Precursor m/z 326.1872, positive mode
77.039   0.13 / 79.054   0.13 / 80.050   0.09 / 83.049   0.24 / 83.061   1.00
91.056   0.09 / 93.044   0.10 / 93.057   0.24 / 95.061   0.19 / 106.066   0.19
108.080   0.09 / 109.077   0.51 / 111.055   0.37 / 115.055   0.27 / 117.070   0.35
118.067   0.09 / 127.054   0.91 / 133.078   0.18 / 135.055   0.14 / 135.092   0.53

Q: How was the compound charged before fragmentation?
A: [M+H]+
Q: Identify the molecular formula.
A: C19H23N3O2
Q: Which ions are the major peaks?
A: 135.092 C8H11N2+; 127.054 C10H7+; 111.055 C5H7N2O+; 109.077 C6H9N2+; 83.061 C4H7N2+
Q: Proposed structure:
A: Cn1cncc1C1CC(NC(=O)C2CC2c2ccccc2)CCO1
Q: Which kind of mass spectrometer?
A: Bruker timsTOF Pro 2
Q: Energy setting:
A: 60 eV
Q: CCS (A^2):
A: 187.4
